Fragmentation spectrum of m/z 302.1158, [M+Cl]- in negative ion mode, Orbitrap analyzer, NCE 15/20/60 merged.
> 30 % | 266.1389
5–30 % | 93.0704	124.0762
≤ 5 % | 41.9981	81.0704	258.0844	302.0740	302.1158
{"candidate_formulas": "C8H22N5O3P (+1.4 ppm), C12H23F2NOS (-1.7 ppm), C14H21NO4 (-2.5 ppm), C15H22FNS (+2.6 ppm), C7H18FN7O3 (+3.3 ppm); 6 CHNOPSFCl formulas within 5 ppm", "formula": "C14H21NO4", "smiles": "O=C(O)C1CCCN(C(=O)C2CC23CCOCC3)C1"}
